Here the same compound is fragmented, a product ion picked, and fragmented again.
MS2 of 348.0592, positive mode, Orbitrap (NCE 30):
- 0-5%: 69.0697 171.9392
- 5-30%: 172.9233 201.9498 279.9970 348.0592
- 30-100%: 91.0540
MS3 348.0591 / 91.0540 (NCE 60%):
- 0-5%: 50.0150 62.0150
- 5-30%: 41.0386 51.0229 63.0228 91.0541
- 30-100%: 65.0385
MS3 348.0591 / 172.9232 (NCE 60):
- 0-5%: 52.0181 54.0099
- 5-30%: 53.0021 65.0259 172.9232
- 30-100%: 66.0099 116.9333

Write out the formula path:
C17H19BrNO2+, minus C10H12BrNO2 gives C7H7+
C17H19BrNO2+, minus C12H17N gives C5H2BrO2+
1. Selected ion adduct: [M+H]+
2. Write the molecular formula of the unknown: C17H18BrNO2
3. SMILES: c1ccc(CN(CC2CCC2)C(=O)c2ccc(Br)o2)cc1
